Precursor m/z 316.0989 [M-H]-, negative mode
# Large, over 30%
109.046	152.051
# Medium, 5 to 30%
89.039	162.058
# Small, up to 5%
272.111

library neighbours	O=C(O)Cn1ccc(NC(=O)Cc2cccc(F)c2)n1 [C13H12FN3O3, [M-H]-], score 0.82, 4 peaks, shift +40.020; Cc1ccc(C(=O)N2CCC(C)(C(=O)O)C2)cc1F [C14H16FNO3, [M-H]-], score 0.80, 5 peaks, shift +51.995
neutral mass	317.1063
formula	C17H16FNO4
fragments	152.051 C8H7FNO-, 109.046 C7H6F-, 89.039 C7H5-
smiles	COCc1cc(NC(=O)c2cc(F)ccc2C)cc(C(=O)O)c1
instrument	Bruker timsTOF Pro 2
collision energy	40 eV
ccs	197.3
